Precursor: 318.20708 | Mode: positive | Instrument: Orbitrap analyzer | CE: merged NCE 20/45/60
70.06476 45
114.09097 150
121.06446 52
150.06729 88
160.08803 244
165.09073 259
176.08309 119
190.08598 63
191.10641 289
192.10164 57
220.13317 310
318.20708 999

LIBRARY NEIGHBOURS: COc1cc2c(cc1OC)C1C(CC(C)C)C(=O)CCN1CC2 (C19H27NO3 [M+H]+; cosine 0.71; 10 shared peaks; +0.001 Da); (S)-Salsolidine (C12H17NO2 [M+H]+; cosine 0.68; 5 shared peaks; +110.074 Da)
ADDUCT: [M+H]+
CANDIDATE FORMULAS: C16H28FNO4 (-1.4 ppm), C19H27NO3 (+2.2 ppm), C9H25F2N7O3 (+3.5 ppm); 6 CHNOPSFCl formulas within 5 ppm
FORMULA: C19H27NO3
SMILES: CCCCC1CN2CCc3cc(OC)c(OC)cc3C2CC1=O
